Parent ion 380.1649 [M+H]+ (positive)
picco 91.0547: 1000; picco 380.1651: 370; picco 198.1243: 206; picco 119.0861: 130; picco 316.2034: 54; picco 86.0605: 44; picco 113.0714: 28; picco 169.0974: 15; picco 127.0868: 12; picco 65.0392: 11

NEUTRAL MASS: 379.1566
FORMULA: C18H25N3O4S
PRECURSOR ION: C18H26N3O4S+
GROUPS: sulfonamide, benzene ring, morpholine
SMILES: CC(C)c1nnc(C2CN(S(=O)(=O)CC(C)c3ccccc3)CCO2)o1
INSTRUMENT: Bruker timsTOF Pro 2
COLLISION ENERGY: stepped 20/40/60 eV
CCS: 186.2
